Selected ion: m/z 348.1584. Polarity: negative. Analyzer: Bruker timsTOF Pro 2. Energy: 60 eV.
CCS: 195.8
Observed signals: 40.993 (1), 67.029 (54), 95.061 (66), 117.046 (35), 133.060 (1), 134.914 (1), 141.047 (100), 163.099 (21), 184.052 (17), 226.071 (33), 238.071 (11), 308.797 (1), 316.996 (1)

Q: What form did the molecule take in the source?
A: [M-H]-
Q: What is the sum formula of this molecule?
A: C18H19N7O
Q: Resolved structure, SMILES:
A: CC(CNc1nc2c(cnn2-c2ccccc2)c(=O)[nH]1)Cn1ccnc1
